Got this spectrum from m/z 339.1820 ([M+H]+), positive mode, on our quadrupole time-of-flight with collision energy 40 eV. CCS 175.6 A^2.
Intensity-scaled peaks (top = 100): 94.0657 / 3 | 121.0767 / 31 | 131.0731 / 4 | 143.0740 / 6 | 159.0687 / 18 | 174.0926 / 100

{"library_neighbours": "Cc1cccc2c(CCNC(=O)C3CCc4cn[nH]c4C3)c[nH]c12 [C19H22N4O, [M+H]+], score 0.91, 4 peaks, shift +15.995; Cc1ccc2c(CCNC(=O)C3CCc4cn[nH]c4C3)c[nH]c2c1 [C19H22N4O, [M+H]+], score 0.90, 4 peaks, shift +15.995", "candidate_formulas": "C19H22N4O2 (+1.3 ppm), C17H21F3N4 (+8.6 ppm), C16H32ClO3P (-9.0 ppm), C17H32Cl2O2 (-9.5 ppm); 39 CHNOPSFCl formulas within 10 ppm", "formula": "C19H22N4O2", "smiles": "COc1ccc2[nH]cc(CCNC(=O)C3CCc4cn[nH]c4C3)c2c1"}
